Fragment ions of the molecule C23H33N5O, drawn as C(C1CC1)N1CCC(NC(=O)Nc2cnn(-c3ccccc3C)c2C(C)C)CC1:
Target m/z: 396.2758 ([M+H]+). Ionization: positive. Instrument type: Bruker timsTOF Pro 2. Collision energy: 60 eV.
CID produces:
+++, over 30%: 84.0813 [C5H10N+],138.1288 [C9H16N+],200.0829 [C11H10N3O+],242.1300 [C14H16N3O+]. ++, 5 to 30%: 82.0657 [C5H8N+],110.0973 [C7H12N+],118.0660,130.0658,139.0869 [C7H11N2O+],157.0770 [C10H9N2+],160.1125,199.1200.
